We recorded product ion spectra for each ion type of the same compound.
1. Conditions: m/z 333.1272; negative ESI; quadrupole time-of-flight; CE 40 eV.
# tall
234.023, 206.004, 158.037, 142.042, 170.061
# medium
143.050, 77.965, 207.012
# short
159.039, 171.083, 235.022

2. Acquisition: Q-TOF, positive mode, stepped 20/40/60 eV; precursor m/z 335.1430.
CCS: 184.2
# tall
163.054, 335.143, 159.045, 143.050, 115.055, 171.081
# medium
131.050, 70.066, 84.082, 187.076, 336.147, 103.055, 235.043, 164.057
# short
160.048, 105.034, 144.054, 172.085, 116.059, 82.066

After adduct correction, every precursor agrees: 334.1345 from 333.1272 as [M-H]-, 334.1357 from 335.1430 as [M+H]+.
{"formula": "C17H22N2O3S", "fragments": "from the [M-H]- precursor, 234.023 C11H8NO3S-; 207.012 C10H7O3S-; 206.004 C10H6O3S-; 77.965 NO2S-", "smiles": "c1cccc2c(S(=O)(=O)NCC3CCCN3)ccc(OCC)c12"}
